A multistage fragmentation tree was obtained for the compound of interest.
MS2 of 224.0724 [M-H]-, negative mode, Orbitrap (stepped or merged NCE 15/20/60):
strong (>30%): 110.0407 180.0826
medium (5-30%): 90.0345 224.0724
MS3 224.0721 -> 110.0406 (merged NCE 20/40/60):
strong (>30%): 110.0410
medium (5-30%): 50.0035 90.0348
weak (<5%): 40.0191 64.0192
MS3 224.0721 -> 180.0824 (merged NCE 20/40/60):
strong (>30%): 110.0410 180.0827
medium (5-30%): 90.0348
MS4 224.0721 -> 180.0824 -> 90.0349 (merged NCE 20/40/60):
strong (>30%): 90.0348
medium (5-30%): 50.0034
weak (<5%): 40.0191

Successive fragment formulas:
C11H11FNO3- -(C5H6O3)-> C6H5FN-
C11H11FNO3- -(CO2)-> C10H11FNO- -(C4H7FO)-> C6H4N-
Which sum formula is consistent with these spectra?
C11H12FNO3
Give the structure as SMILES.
CC(C)C(=O)Nc1cccc(F)c1C(=O)O
Name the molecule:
2-fluoro-6-(2-methylpropanamido)benzoic acid
